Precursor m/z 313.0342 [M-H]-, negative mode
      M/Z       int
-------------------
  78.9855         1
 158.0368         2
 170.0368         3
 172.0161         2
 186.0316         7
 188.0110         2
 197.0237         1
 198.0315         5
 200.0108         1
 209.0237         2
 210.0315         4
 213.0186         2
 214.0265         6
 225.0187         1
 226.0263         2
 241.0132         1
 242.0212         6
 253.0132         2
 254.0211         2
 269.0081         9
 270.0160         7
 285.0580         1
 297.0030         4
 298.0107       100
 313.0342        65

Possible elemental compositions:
C10H17ClFN2O2PS (-2.0 ppm), C18H4F2N4 (+3.4 ppm), C16H10O7 (-3.7 ppm); 45 CHNOPSFCl formulas within 5 ppm
Identify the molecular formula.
C16H10O7
Top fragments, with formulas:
298.0107 C15H6O7-; 297.0030 C15H5O7-; 270.0160 C14H6O6-; 269.0081 C14H5O6-
In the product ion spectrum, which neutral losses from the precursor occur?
CH3 (a methyl radical) to 298.0107
npclassifier:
Shikimates and Phenylpropanoids / Isoflavonoids
Identify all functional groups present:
phenol; methoxy; benzene ring; furan
Tentative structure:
COc1cc(O)c2c(c1)oc(=O)c1c3cc(O)c(O)cc3oc21
Compound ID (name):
Wedelolactone
Q: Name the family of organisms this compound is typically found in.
Asteraceae
Instrument:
Orbitrap ID-X
CE:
NCE 20/30/60 merged
